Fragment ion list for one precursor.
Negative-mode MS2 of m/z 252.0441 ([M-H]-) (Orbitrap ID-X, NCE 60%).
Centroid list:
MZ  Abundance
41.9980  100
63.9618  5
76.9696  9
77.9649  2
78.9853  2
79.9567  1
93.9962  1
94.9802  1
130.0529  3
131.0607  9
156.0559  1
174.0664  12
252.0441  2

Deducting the [M-H]- adduct from the precursor gives 252.0441 + 1.0073 = 253.0514 Da.
Neutral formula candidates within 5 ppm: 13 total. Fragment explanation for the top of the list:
C7H9F2N3O5 +1.4 ppm, 69%
C5H11F4N3O2S +2.2 ppm, 81%
C10H11N3O3S -2.9 ppm, 100%
C12H12ClNO3 +3.2 ppm, 69%
C11H12NO4P +3.9 ppm, 69%
The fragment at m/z 131.0607 argues against C5H11F4N3O2S, since only C10H11N3O3S gives a fit, namely C8H7N2-.
Formula C10H11N3O3S matches the most product ion signal (-2.9 ppm, 7 rings plus double bonds).
Which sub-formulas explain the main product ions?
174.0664 C9H8N3O-, loss of CH2O2S
131.0607 C8H7N2-, loss of C2H3NO3S
130.0529 C8H6N2-, loss of C2H4NO3S
76.9696 CHO2S-, loss of C9H9N3O
63.9618 O2S-, loss of C10H10N3O
41.9980 CNO-, loss of C9H10N2O2S; cyanate
Product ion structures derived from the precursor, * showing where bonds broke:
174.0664 *NC(=O)c1ccc2n[nH]c(C)c2c1
131.0607 *c1ccc2n[nH]c(C)c2c1
130.0529 *c1ccc2n[nH]c(C)c2c1
76.9696 *S(C)(=O)=O
Candidate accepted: Cc1[nH]nc2ccc(C(=O)NS(C)(=O)=O)cc12, C10H11N3O3S.
